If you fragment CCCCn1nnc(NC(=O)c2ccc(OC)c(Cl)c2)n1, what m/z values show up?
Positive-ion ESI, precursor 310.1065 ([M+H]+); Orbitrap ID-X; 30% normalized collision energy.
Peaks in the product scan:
High (over 30%): 169.0049 [C8H6ClO2+] 254.0438 [C9H9ClN5O2+]
Mid (5 to 30%): 112.0251 [C2H2N5O+] 143.0257 [C7H8ClO+] 310.1062 [C13H17ClN5O2+]
Low (up to 5%): 57.0698 [C4H9+] 226.0378 292.0964 [C13H15ClN5O+]
